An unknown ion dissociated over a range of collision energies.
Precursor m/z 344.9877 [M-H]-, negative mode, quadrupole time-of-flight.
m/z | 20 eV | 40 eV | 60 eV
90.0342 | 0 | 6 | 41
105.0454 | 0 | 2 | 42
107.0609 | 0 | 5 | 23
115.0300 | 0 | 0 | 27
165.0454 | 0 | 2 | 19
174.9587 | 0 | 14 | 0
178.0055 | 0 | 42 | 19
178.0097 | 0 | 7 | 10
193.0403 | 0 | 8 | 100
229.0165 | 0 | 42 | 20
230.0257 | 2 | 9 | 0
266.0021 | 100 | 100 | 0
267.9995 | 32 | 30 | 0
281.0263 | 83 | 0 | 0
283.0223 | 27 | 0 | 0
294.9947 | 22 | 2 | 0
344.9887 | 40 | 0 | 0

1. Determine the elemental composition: C13H12Cl2N2O3S
2. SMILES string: COc1c(S(=O)(=O)Nc2ncccc2C)ccc(Cl)c1Cl
3. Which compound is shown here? 3,4-dichloro-2-methoxy-N-(3-methylpyridin-2-yl)benzene-1-sulfonamide
